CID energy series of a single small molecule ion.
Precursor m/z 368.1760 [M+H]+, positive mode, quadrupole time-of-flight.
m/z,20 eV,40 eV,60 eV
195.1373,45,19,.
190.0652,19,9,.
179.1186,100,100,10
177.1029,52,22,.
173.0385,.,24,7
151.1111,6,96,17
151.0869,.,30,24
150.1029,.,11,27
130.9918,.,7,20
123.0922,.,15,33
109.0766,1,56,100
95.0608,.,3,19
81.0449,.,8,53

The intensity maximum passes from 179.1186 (C10H15N2O+) at low energy to 109.0766 (C6H9N2+) at high energy.
- What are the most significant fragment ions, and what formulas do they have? 179.1186 C10H15N2O+, 177.1029 C10H13N2O+, 151.0869 C8H11N2O+, 150.1029 C8H12N3+, 130.9918 C3H3N2O2S+, 123.0922 C7H11N2+, 109.0766 C6H9N2+, 95.0608 C5H7N2+
- Formula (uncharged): C16H25N5O3S
- Candidate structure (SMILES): CCn1cc(C2OCCCC2NS(=O)(=O)c2cn(C(C)C)cn2)cn1
